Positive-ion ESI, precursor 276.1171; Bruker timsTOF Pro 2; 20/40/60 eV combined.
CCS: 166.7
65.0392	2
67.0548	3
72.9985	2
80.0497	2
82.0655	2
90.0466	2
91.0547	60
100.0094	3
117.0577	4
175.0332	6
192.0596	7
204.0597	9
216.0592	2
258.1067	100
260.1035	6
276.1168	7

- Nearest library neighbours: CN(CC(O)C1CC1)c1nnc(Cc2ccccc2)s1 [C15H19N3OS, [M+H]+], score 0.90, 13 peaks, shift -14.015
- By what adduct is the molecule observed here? [M+H]+
- Candidate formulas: C9H20F2NO4P (+0.1 ppm), C6H19ClFN7S (+1.1 ppm), C8H16F3N3O4 (+1.9 ppm), C14H17N3OS (+2.1 ppm); 25 CHNOPSFCl formulas within 10 ppm
- From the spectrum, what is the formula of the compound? C14H17N3OS
- Functional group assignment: alcohol, benzene ring
- Propose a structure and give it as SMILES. OC(CNc1nnc(Cc2ccccc2)s1)C1CC1
